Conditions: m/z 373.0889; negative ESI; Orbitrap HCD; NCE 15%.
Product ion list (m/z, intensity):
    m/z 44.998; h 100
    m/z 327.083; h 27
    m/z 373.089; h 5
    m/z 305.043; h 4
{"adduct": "[M+HCOO]-", "formula": "C14H20N2O3S2", "smiles": "O=C(NCC1CCN(S(=O)(=O)C2CC2)CC1)c1ccsc1"}
